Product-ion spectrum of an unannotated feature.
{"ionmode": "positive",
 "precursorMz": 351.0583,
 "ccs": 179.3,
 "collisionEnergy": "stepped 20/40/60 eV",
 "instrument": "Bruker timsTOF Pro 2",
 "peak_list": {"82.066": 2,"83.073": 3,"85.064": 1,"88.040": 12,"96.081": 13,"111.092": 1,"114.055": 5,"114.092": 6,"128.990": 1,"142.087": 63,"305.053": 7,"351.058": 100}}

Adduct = [M+H]+
Precursor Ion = C13H17ClFN2O4S+
Formula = C13H16ClFN2O4S
Smiles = O=C(O)CN1CCC(NS(=O)(=O)c2cc(F)cc(Cl)c2)CC1
